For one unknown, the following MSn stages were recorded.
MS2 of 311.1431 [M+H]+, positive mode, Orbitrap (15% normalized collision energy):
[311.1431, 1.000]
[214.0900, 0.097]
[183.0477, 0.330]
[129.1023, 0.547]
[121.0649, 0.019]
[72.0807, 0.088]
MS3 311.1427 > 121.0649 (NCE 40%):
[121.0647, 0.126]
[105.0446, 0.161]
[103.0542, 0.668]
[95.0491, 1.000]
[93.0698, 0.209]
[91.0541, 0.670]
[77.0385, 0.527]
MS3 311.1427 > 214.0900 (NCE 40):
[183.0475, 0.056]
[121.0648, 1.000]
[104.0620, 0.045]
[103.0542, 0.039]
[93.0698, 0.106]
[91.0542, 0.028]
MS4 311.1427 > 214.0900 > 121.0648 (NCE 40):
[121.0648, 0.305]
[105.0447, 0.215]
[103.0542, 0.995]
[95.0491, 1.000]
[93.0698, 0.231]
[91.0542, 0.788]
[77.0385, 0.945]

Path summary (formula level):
C15H23N2O3S+ -(C5H7NO)-> C10H16NO2S+
1. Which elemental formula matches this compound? C15H22N2O3S
2. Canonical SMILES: CC(c1ccc(S(C)(=O)=O)cc1)N(C)C(=O)NC1CCC1
